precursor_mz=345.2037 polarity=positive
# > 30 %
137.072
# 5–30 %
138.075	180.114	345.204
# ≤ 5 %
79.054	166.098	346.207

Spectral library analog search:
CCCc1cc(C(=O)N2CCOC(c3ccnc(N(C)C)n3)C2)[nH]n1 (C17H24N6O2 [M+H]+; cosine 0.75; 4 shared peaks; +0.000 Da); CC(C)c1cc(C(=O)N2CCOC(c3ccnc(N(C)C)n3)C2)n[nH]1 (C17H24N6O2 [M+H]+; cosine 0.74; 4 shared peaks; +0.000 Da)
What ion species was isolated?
[M+H]+
Deduce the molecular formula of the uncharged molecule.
C17H24N6O2
Compute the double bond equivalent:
9
Tentative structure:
Cc1nn(C)c(C)c1C(=O)N1CCOC(c2ccnc(N(C)C)n2)C1
MS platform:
Bruker timsTOF Pro 2
Collision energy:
20/40/60 eV combined
Collision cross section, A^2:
177.5
